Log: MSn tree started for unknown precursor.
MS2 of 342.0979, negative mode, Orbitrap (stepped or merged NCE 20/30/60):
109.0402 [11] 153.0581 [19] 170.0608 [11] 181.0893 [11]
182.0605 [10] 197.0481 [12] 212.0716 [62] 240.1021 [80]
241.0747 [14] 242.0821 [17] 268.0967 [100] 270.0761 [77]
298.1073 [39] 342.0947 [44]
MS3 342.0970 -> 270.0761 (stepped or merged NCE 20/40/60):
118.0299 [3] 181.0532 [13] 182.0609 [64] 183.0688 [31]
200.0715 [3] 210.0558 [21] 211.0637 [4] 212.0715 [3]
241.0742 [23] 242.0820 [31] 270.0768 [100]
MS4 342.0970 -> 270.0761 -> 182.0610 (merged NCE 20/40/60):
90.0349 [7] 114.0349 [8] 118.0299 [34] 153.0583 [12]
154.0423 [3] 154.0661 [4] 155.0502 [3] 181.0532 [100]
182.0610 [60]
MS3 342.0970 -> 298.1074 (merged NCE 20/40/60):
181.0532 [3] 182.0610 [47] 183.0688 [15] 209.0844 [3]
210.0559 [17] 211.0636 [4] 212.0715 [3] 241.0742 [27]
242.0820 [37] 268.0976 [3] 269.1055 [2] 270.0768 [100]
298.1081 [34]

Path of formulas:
C18H16NO6- -(C3H4O2)-> C15H12NO4-
C18H16NO6- -(CO2)-> C17H16NO4-
1. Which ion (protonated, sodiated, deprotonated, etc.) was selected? [M-H]-
2. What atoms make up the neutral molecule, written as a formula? C18H17NO6
3. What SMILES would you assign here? COC(=O)c1cc(-c2cc3c(cc2C(=O)O)OCO3)n2c1CCCC2
